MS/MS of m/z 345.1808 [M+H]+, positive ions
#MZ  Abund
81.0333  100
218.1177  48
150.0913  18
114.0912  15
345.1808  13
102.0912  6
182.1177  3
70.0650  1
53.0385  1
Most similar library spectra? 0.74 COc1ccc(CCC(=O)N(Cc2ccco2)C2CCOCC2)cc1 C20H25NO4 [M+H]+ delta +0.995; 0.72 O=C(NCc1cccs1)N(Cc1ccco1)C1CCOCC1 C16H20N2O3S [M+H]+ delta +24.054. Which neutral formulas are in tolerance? C19H24N2O4 (-0.2 ppm), C11H28N4O6S (+1.7 ppm), C10H23F3N8S (+4.9 ppm); 27 CHNOPSFCl formulas within 5 ppm. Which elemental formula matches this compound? C19H24N2O4. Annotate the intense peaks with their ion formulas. 218.1177 C13H16NO2+; 150.0913 C9H12NO+; 114.0912 C6H12NO+; 102.0912 C5H12NO+; 81.0333 C5H5O+. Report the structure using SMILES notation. CCOc1ccccc1NC(=O)N(Cc1ccco1)C1CCOCC1. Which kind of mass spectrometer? Orbitrap ID-X. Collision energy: NCE 15%.
